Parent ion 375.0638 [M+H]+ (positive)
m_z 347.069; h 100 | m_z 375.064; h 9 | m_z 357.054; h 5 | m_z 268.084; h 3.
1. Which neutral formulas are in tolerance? C9H17F2N6O2PS2 (+1.4 ppm), C17H14N2O6S (-2.0 ppm), C10H16F5O7P (+3.1 ppm), C11H19ClN2O8S (+3.9 ppm); 90 CHNOPSFCl formulas within 5 ppm
2. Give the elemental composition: C17H14N2O6S
3. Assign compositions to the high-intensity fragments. 357.054 C17H13N2O5S+, 347.069 C16H15N2O5S+, 268.084 C15H12N2O3+
4. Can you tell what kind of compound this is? 1-benzopyrans
5. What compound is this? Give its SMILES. O=S(C)(=O)Nc1cc2occ(NC=O)c(=O)c2cc1Oc1ccccc1
6. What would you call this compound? Iguratimod
7. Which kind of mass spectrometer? Orbitrap ID-X
8. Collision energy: NCE 20%
